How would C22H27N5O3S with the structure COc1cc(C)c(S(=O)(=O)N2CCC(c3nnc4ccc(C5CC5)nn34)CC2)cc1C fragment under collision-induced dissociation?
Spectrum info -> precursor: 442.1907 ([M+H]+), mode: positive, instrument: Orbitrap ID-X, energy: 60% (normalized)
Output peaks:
{"peak_list": {"79.0539": 9, "82.0648": [28, "C5H8N+"], "83.0726": [2, "C5H9N+"], "91.0539": [6, "C7H7+"], "103.0539": [8, "C8H7+"], "105.0696": [20, "C8H9+"], "120.0567": 4, "121.0506": [3, "C5H5N4+"], "135.0803": [100, "C9H11O+"], "136.0882": [5, "C9H12O+"], "151.0753": 23, "153.0910": 9, "161.0822": [41, "C8H9N4+"], "163.0867": 5, "174.0902": 3, "187.0980": [14, "C10H11N4+"], "199.0421": [2, "C9H11O3S+"], "201.1143": 2, "306.1031": 7}}
